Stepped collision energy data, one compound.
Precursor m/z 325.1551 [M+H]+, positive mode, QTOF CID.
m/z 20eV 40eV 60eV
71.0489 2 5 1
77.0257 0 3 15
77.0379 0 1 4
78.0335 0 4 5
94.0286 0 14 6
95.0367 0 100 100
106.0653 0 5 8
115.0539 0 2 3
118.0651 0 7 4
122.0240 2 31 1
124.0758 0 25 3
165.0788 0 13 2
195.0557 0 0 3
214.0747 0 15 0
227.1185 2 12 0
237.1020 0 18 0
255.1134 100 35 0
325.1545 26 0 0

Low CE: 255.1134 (C15H15N2O2+) most intense. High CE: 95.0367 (C5H5NO+) most intense.
Q: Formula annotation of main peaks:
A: 255.1134 C15H15N2O2+, 237.1020 C15H13N2O+, 227.1185 C14H15N2O+, 214.0747 C12H10N2O2+, 165.0788 C9H11NO2+, 124.0758 C7H10NO+, 122.0240 C6H4NO2+, 95.0367 C5H5NO+
Q: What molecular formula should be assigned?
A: C19H20N2O3
Q: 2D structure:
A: c1cccc(N(CC=C)C(=O)c2ccnc(OC3CCOC3)c2)c1
Q: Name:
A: 2-(oxolan-3-yloxy)-N-phenyl-N-(prop-2-en-1-yl)pyridine-4-carboxamide
